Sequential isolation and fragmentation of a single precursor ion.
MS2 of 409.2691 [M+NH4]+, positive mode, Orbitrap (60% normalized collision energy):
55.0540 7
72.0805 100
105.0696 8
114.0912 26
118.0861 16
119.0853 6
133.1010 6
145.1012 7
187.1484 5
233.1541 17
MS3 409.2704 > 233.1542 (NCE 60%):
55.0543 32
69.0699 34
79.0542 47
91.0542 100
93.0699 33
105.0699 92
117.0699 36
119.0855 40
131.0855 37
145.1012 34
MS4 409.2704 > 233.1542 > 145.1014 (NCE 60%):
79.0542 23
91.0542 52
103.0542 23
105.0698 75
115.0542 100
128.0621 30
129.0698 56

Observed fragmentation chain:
C22H37N2O5+ -(C7H16N2O3)-> C15H21O2+ -(C4H8O2)-> C11H13+
{"formula": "C22H33NO5", "smiles": "O=C(OC1CCC(C)(C)C2CC=C3C(=O)OCC3C12C)C(NC(C)=O)C(C)C", "name": "Berkedrimane A", "reported_from": "Penicillium solitum"}
